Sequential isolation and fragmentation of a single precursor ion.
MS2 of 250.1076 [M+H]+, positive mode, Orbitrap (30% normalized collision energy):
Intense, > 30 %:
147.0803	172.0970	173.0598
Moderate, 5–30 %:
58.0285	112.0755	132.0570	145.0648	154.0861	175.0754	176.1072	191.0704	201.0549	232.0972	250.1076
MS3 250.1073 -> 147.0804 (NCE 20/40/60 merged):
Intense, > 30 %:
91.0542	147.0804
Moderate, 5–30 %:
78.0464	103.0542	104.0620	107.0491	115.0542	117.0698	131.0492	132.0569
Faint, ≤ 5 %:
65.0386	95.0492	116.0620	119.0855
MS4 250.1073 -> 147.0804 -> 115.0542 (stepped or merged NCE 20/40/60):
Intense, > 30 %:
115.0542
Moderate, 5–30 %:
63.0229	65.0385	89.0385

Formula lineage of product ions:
C13H16NO4+ -(C3H5NO3)-> C10H11O+ -(CH4O)-> C9H7+
Formula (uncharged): C13H15NO4
Which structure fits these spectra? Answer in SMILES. COc1cccc(C2C(C(=O)O)CC(=O)N2C)c1
